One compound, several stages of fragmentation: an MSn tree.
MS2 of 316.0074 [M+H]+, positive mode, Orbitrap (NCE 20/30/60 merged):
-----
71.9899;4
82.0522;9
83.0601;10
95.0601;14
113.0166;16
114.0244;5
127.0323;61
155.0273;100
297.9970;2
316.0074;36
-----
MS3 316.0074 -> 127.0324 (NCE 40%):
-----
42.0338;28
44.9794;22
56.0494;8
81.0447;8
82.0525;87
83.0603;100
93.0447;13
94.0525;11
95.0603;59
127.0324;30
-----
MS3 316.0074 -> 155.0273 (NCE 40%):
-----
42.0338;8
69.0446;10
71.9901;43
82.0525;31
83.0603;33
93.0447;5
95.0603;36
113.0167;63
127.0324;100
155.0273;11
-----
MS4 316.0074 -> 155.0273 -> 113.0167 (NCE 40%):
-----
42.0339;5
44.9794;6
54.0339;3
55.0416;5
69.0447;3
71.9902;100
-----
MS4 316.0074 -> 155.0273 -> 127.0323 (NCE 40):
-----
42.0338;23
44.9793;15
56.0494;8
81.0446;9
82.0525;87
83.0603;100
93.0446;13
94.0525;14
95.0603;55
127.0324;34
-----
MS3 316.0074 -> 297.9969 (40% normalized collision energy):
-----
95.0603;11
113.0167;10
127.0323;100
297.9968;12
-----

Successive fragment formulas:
C12H12Cl2N3OS+ -(C7H5Cl2NO)-> C5H7N2S+
C12H12Cl2N3OS+ -(C6H5Cl2N)-> C6H7N2OS+ -(C2H2O)-> C4H5N2S+
C12H12Cl2N3OS+ -(C6H5Cl2N)-> C6H7N2OS+ -(CO)-> C5H7N2S+
C12H12Cl2N3OS+ -(H2O)-> C12H10Cl2N3S+
formula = C12H11Cl2N3OS
smiles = n1(C)ccnc1SCC(=O)Nc1cc(Cl)ccc1Cl
